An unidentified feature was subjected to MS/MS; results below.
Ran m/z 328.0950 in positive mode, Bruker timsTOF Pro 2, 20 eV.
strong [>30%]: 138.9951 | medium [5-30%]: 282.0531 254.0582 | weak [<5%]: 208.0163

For [M+H]+ the neutral molecule weighs 328.0950 - 1.0073 = 327.0877.
Elemental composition C15H18ClNO5 (+1.1 ppm, RDBE 7), picked from 69 formulas within 10 ppm.
What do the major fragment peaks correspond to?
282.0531 C13H13ClNO4+, loss of ethanol (C2H6O)
254.0582 C12H13ClNO3+, loss of C3H6O2
138.9951 C7H4ClO+, loss of C8H15NO4
Putative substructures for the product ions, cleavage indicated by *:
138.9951 *C(=O)c1ccc(Cl)cc1
All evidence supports C15H18ClNO5 with the connectivity CCOC(=O)C(C)(NC(=O)c1ccc(Cl)cc1)C(=O)OCC.
